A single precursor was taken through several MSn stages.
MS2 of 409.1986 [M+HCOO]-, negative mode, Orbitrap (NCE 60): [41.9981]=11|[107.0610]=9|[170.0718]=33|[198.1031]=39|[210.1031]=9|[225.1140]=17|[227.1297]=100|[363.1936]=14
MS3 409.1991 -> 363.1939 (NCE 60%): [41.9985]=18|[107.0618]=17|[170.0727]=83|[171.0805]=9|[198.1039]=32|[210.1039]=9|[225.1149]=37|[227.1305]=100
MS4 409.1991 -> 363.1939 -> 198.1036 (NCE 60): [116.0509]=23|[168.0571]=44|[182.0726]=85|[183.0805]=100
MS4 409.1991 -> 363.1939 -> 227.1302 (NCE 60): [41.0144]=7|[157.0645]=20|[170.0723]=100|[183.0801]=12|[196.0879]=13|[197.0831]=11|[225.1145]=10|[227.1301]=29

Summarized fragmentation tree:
C21H25N6O3- -(CH2O2)-> C20H23N6O- -(C8H11N3O)-> C12H12N3-
C21H25N6O3- -(CH2O2)-> C20H23N6O- -(C7H8N2O)-> C13H15N4-
formula: C20H24N6O
smiles: c1cccc(-c2n[nH]c(C3CCN(C(=O)C(C)(C)c4cnc[nH]4)CC3)n2)c1
